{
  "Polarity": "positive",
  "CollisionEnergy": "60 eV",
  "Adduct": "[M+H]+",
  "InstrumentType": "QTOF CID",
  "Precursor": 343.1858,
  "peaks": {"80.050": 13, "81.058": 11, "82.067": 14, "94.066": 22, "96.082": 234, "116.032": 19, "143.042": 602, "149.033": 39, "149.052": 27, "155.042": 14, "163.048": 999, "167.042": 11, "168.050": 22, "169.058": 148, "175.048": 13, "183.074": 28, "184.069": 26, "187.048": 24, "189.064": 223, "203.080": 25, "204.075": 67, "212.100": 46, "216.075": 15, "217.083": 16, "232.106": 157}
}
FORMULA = C15H21F3N6
RDBE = 7
SMILES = CCCn1ncnc1CN1CCCC(c2ncc(C(F)(F)F)[nH]2)C1
NAME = 1-[(1-propyl-1H-1,2,4-triazol-5-yl)methyl]-3-[5-(trifluoromethyl)-1H-imidazol-2-yl]piperidine
